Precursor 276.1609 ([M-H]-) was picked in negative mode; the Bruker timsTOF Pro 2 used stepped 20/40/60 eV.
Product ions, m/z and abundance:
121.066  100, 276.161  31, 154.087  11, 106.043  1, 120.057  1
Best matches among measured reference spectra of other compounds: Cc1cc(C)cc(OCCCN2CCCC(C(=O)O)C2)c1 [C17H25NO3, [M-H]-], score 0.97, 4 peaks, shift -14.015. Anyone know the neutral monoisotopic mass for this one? 277.1678. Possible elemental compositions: C9H23N7OS (-1.1 ppm), C16H23NO3 (+1.4 ppm), C14H25F2NS (+2.2 ppm), C13H24FNO4 (-2.7 ppm), C14H20FN5 (-7.6 ppm); 8 CHNOPSFCl formulas within 10 ppm. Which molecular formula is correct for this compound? C16H23NO3. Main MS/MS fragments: 154.087 C8H12NO2-, 121.066 C8H9O-. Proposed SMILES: Cc1ccc(C)c(OCCN2CCCC(C(=O)O)C2)c1. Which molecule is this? 1-[2-(2,5-dimethylphenoxy)ethyl]piperidine-3-carboxylic acid.
